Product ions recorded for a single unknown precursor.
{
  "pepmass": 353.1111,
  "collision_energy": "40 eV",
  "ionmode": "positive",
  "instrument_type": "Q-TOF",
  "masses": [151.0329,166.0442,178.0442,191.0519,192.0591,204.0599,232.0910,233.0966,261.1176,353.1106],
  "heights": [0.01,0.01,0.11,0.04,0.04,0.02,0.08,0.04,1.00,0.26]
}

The [M+H]+ assignment implies a neutral mass of 353.1111 - 1.0073 = 352.1038 Da.
Accurate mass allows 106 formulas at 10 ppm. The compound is C15H20N4O2S2 (+3.0 ppm, 8 rings plus double bonds).
Top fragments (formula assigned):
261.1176 C13H17N4S+, loss of C2H4O2S
232.0910 C12H14N3S+, loss of C3H7NO2S
192.0591 C9H10N3S+, loss of C6H11NO2S
178.0442 C8H8N3S+, loss of C7H13NO2S
The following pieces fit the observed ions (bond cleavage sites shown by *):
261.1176 *CN(*)C1CCN(c2ncnc3scc(C)c23)CC1
232.0910 *C1CCN(c2ncnc3scc(C)c23)CC1
Top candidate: 2-(1-{5-methylthieno[2,3-d]pyrimidin-4-yl}piperidin-4-yl)-1lambda6,2-thiazolidine-1,1-dione, C15H20N4O2S2, SMILES c1(C)csc2ncnc(N3CCC(N4CCCS4(=O)=O)CC3)c12
